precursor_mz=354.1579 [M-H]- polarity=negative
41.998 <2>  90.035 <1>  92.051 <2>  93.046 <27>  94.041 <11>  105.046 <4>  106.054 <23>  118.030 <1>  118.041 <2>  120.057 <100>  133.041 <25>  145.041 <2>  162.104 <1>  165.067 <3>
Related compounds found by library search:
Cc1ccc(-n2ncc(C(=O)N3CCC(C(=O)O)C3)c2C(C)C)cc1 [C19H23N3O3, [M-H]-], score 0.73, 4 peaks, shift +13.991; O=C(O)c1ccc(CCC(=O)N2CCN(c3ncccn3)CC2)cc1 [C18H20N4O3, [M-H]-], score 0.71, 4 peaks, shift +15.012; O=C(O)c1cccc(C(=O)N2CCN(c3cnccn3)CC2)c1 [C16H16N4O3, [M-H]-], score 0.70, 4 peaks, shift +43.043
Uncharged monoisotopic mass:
355.1644
Which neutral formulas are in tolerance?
C13H24F3N5OS (-0.5 ppm), C15H22FN5O4 (-1.1 ppm), C18H21N5O3 (+2.1 ppm); 23 CHNOPSFCl formulas within 5 ppm
Formula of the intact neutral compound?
C18H21N5O3
Fragment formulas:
165.067 C8H9N2O2-, 133.041 C7H5N2O-, 120.057 C6H6N3-, 106.054 C6H6N2-, 105.046 C6H5N2-, 94.041 C4H4N3-, 93.046 C5H5N2-
Which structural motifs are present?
amide; methoxy; carbamate; benzene ring; piperidine
Write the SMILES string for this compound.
O=C(Nc1ccc(NC(=O)OC)cc1)C1CCCN(c2cnccn2)C1
MS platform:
Orbitrap ID-X
Collision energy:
60% (normalized)
